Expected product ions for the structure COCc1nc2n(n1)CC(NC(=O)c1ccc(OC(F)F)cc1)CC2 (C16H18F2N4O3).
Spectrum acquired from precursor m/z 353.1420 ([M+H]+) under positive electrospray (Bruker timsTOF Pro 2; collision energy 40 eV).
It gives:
- 121.0290;4
- 134.0719;100
- 171.0262;25
- 252.0844;6
Ion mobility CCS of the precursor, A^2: 185.7
